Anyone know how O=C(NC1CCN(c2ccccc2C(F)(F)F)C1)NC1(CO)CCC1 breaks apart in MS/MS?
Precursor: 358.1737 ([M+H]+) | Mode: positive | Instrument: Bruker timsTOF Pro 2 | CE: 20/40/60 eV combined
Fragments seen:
strong (>30%): 214.0850 231.1111 257.0903 358.1741
medium (5-30%): 102.0921 145.0267 154.0469 154.0659 172.0375 174.0718 194.0784 211.1049
weak (<5%): 127.0361 148.0565 163.0669 166.0466 171.0925 174.0532 212.0692 298.1561
